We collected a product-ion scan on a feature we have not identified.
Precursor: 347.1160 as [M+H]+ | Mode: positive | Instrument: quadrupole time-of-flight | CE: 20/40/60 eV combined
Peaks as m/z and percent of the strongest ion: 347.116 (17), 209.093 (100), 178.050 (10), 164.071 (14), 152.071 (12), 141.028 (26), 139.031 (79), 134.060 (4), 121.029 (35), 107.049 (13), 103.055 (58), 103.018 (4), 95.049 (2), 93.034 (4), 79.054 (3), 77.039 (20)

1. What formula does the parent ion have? C18H20ClN2O3+
2. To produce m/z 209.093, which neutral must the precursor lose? C8H7Cl
3. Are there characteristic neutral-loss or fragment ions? 77.039 = phenyl
4. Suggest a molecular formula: C18H19ClN2O3
5. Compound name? 4-({[1-(2-chlorophenyl)ethyl]carbamoyl}methoxy)-N-methylbenzamide
6. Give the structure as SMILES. C(=O)(COc1ccc(C(=O)NC)cc1)NC(C)c1ccccc1Cl
